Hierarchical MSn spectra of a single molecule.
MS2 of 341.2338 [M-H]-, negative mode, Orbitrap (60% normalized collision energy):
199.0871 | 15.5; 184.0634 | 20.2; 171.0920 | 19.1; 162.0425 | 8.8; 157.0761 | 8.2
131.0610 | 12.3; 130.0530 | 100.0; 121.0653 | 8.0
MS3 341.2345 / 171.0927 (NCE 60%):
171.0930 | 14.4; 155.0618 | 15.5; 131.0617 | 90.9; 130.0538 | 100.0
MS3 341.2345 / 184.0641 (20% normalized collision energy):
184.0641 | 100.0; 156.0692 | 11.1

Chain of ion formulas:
C20H29N4O-, minus C9H18N2O gives C11H11N2-
C20H29N4O-, minus C9H21N2 gives C11H8N2O-
Q: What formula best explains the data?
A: C20H30N4O
Q: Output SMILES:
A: C1CC(CN(C)C)CCN1C(=O)C(C)(C)Cc1nc2ccccc2[nH]1
